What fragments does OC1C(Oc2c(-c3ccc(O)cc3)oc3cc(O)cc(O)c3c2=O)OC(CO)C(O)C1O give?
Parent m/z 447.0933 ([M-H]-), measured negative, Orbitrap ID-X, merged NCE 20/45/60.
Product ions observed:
<mz>447.0912 285.0389 284.0310 256.0365 255.0286 229.0498 227.0342 151.0036</mz>
<abundance>573 219 1000 114 902 35 791 23</abundance>
<annotation>"C21H19O11-" "C15H9O6-" "C15H8O6-" "C14H8O5-" "C14H7O5-" "" "" "C7H3O4-"</annotation>
